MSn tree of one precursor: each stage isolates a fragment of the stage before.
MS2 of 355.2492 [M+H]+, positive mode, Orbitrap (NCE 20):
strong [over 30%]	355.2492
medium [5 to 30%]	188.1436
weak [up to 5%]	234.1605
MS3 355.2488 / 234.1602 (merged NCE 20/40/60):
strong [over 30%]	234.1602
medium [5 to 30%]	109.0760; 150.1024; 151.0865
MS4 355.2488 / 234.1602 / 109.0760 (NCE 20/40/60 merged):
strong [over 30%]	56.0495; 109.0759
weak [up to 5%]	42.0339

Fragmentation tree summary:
C21H31N4O+, minus C8H11N gives C13H20N3O+, minus C7H11NO gives C6H9N2+
1. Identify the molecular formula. C21H30N4O
2. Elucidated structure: Cc1c(CCC(=O)NC2CCN(CCc3ccccc3)CC2)cnn1C
